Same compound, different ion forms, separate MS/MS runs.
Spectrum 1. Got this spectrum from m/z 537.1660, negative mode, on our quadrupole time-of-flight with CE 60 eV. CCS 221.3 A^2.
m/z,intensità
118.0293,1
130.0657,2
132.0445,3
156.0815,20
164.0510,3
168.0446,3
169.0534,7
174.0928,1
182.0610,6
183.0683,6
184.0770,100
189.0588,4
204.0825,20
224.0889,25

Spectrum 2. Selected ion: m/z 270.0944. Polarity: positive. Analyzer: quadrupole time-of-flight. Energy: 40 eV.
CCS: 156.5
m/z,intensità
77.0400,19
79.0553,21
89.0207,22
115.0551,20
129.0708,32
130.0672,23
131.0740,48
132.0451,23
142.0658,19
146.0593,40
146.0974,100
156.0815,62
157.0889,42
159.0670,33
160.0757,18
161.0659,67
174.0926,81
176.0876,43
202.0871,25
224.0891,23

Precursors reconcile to 269.0866 from 537.1660 as [2M-H]-; 269.0871 from 270.0944 as [M+H]+.
Question: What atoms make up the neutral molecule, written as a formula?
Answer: C13H13F2NO3
Question: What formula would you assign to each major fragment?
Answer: from the [2M-H]- precursor, 224.0889 C12H12F2NO-, 204.0825 C12H11FNO-, 184.0770 C12H10NO-, 182.0610 C12H8NO-, 156.0815 C11H10N-
Question: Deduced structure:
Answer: CC1(C(=O)Nc2cccc(CC(=O)O)c2)CC1(F)F
Question: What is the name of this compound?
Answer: 2-[3-(2,2-difluoro-1-methylcyclopropaneamido)phenyl]acetic acid
